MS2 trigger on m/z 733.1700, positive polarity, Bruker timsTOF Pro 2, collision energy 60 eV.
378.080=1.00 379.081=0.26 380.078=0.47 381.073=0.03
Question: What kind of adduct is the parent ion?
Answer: [2M+Na]+
Question: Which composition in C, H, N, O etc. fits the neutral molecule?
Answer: C16H16ClF2N3O2
Question: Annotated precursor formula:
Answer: C32H32Cl2F4N6NaO4+
